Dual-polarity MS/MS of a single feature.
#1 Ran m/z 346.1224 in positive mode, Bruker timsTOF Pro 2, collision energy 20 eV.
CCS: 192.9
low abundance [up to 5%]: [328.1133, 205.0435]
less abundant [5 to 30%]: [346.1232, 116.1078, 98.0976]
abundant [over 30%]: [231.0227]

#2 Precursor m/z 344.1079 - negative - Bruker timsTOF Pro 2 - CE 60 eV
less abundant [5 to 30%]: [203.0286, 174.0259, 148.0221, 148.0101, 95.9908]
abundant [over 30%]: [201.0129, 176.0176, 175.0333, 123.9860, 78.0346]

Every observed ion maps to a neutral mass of 345.1151 from 346.1224 as [M+H]+, 345.1152 from 344.1079 as [M-H]-.
formula	C17H19N3O3S
fragments	from the [M-H]- precursor, 201.0129 C10H5N2OS-; 176.0176 C9H6NOS-; 175.0333 C9H7N2S-; 123.9860 C5H2NOS-; 78.0346 C5H4N-
smiles	O=C(Nc1ccsc1C(=O)NC1CCCCC1O)c1ccncc1
